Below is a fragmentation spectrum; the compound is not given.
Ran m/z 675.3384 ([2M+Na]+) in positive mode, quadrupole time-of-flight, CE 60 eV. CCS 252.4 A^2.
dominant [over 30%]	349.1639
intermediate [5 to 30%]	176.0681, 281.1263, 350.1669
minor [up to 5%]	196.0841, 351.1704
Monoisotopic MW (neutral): 326.1743. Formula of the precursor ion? C36H44N8NaO4+. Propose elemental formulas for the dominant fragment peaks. 349.1639 C18H22N4NaO2+; 281.1263 C15H18N2NaO2+; 176.0681 C8H11NNaO2+. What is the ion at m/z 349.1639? C18H22N4NaO2+. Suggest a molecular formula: C18H22N4O2. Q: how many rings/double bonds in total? 10. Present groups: amide; benzene ring; pyrazole. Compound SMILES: O=C(CNC(=O)C1CCCC1)Nc1ccc(Cn2cccn2)cc1.
